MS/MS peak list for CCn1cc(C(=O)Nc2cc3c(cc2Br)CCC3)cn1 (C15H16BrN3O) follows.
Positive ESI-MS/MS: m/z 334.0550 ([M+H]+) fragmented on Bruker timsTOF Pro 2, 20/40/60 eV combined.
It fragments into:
| m/z | rel. int. |
|---|---|
| 95.025 | 669 |
| 97.077 | 26 |
| 105.070 | 22 |
| 123.056 | 947 |
| 132.082 | 50 |
| 255.137 | 150 |
| 334.055 | 999 |
